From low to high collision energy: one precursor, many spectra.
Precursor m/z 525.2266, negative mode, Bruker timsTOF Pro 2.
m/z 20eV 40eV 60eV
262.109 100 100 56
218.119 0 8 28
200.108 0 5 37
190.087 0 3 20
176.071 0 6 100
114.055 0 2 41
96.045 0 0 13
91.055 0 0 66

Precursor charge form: [2M-H]-
Annotate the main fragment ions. 262.109 C14H16NO4-, 218.119 C13H16NO2-, 200.108 C13H14NO-, 114.055 C5H8NO2-, 96.045 C5H6NO-, 91.055 C7H7-
Elemental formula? C14H17NO4
Give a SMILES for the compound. O=C(O)c1cccc(CCNC(=O)C2CCCO2)c1
